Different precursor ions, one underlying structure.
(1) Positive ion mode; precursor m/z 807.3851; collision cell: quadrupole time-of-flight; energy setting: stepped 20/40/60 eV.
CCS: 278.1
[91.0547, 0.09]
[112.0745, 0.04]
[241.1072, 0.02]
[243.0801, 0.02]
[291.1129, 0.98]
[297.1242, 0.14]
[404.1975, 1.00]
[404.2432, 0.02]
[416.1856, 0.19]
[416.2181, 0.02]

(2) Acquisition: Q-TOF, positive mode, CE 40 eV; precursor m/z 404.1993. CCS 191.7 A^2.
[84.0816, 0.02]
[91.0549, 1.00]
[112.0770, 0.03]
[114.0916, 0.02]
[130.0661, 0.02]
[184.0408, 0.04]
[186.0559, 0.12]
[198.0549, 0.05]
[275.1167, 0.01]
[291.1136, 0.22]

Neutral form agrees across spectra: 403.1889 from 807.3851 as [2M+H]+, 403.1920 from 404.1993 as [M+H]+.
Question: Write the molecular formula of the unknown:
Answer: C24H25N3O3
Question: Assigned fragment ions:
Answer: from the [2M+H]+ precursor, 404.1975 C24H26N3O3+, 297.1242 C17H17N2O3+, 291.1129 C18H15N2O2+, 112.0745 C6H10NO+, 91.0547 C7H7+
Question: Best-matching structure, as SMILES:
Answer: CN(CC1CC1)C(=O)C12CCC(=O)N1c1ccccc1C(=O)N2Cc1ccccc1
